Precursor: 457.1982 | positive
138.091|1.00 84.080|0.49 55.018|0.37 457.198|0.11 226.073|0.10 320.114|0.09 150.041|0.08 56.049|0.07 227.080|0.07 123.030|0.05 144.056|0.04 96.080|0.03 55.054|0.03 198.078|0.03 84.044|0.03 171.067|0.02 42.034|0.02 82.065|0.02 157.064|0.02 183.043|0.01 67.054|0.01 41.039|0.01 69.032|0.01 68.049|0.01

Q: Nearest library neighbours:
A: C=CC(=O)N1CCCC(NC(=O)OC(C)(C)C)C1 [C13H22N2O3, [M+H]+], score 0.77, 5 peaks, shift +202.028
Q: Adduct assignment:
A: [M+H]+
Q: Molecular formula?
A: C25H24N6O3
Q: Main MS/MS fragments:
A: 138.091 C8H12NO+, 84.080 C5H10N+, 55.018 C3H3O+
Q: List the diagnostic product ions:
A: 84.080 = tetrahydropyridinium (piperidine type)
Q: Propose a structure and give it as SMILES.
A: C=CC(=O)N1CCCC(n2c(=O)n(-c3ccc(Oc4ccccc4)cc3)c3c(N)ncnc32)C1
Q: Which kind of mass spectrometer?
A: Orbitrap ID-X, MSn scans merged into one pseudo-MS2
Q: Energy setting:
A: NCE 20/40/45/60 merged
